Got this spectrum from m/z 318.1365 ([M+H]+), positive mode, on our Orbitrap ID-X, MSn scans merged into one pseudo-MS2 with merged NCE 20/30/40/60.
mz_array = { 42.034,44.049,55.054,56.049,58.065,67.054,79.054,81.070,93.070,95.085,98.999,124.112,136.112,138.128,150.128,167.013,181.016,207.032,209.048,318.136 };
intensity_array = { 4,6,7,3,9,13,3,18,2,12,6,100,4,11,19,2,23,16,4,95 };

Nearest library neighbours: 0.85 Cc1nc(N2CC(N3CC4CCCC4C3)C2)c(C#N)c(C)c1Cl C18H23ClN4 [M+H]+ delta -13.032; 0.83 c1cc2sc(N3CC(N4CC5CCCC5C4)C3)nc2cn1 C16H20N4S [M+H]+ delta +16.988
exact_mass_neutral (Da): 317.1295
Neutral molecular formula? C17H20ClN3O
Groups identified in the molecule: tertiary amine, benzene ring, pyrrolidine, aryl chloride
Structure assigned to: 5-chloro-2-(3-{octahydrocyclopenta[c]pyrrol-2-yl}azetidin-1-yl)-1,3-benzoxazole
Structure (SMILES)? Clc1ccc2oc(N3CC(N4CC5CCCC5C4)C3)nc2c1
